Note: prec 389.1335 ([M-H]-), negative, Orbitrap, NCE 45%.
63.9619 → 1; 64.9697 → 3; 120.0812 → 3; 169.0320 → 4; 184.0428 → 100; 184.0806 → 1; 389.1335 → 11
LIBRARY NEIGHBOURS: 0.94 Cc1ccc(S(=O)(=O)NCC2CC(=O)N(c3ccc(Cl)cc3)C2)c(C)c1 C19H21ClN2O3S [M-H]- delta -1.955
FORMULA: C20H23FN2O3S
SMILES: Cc1ccc(S(=O)(=O)NCC2CC(=O)N(Cc3ccc(F)cc3)C2)c(C)c1
